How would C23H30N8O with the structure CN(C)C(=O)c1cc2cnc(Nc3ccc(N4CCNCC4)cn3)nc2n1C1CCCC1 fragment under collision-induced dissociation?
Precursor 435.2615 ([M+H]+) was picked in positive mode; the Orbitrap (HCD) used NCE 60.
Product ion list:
180.1132 8
189.1135 8 C10H13N4+
252.1119 79
267.0992 19
294.1466 100 C15H16N7+
309.1338 24 C15H15N7O+
322.1414 26 C16H16N7O+
